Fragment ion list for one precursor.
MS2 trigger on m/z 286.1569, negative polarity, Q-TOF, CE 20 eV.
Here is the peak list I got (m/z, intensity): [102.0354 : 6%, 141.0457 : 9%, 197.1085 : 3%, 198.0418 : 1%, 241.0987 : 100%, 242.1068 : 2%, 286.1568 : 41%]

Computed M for [M-H]-: 286.1569 + 1.0073 = 287.1642
Accurate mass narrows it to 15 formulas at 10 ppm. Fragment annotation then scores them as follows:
C9H21N9S +0.4 ppm, 89%
C7H23FN7O2P +2.4 ppm, 94%
C16H21N3O2 +2.8 ppm, 99%
C9H18FN9O +8.2 ppm, 92%
best_formula=C16H21N3O2 ppm_error=+2.8 rdbe=8
Proposed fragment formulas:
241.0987 C14H13N2O2-, loss of dimethylamine or ethylamine (C2H7N)
197.1085 C13H13N2-, loss of C3H7NO2
141.0457 C9H5N2-, loss of C7H15NO2
102.0354 C7H4N-, loss of C9H16N2O2
Structural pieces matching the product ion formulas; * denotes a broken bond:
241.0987 *C(=O)C(CC(C)C)NC(=O)c1ccc(C#N)cc1
102.0354 *c1ccc(C#N)cc1
Output: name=2-[(4-cyanophenyl)formamido]-N,N,4-trimethylpentanamide; formula=C16H21N3O2; smiles=CC(C)CC(NC(=O)c1ccc(C#N)cc1)C(=O)N(C)C
